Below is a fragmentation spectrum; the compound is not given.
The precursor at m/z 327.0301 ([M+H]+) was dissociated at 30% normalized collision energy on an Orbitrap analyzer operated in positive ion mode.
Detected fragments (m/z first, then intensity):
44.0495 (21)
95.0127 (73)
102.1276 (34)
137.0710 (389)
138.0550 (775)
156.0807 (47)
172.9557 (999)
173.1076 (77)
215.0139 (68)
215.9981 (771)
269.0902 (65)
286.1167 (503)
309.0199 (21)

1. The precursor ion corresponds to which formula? C14H13Cl2N2O3+
2. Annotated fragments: 215.9981 C9H8Cl2NO+, 215.0139 C9H9Cl2N2+, 172.9557 C7H3Cl2O+, 138.0550 C7H8NO2+, 137.0710 C7H9N2O+, 95.0127 C5H3O2+
3. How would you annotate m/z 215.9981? C9H8Cl2NO+
4. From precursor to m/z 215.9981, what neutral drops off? C5H5NO2
5. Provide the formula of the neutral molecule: C14H12Cl2N2O3
6. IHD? 9
7. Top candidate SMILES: O=C(NCCNC(=O)c1ccc(Cl)cc1Cl)c1ccco1
